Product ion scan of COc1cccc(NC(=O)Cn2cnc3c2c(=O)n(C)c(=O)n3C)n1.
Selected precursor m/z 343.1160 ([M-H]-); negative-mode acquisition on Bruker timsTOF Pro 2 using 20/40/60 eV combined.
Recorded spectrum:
strong (>30%): 179.057 [C7H7N4O2-] 343.115 [C15H15N6O4-]
medium (5-30%): 164.034 136.051 193.073 [C8H9N4O2-] 122.035 79.030 [C4H3N2-] 219.053 [C9H7N4O3-]
